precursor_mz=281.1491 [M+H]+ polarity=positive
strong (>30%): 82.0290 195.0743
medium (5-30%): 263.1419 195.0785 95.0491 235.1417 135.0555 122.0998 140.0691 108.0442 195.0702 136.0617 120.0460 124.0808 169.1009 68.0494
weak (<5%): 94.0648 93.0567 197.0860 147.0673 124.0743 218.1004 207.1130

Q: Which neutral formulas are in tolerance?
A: C12H22F2N2OS (-1.0 ppm), C14H20N2O4 (-1.7 ppm), C12H25FN2S2 (-8.9 ppm); 19 CHNOPSFCl formulas within 10 ppm
Q: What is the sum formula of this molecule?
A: C14H20N2O4
Q: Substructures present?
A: amide; alcohol; methoxy
Q: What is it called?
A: 2-cyclopropyl-2-hydroxy-1-{3-[5-(methoxymethyl)-1,2-oxazol-3-yl]azetidin-1-yl}propan-1-one
Q: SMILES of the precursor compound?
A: COCc1cc(C2CN(C(=O)C(C)(O)C3CC3)C2)no1
Q: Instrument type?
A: Bruker timsTOF Pro 2
Q: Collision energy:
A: stepped 20/40/60 eV
Q: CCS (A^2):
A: 167.5
